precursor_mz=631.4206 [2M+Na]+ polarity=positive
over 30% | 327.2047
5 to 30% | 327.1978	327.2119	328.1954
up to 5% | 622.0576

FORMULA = C18H28N2O2
PRECURSOR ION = C36H56N4NaO4+
FRAGMENTS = 327.2047 C18H28N2NaO2+
INSTRUMENT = Bruker timsTOF Pro 2
COLLISION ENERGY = 20 eV
CCS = 259.2
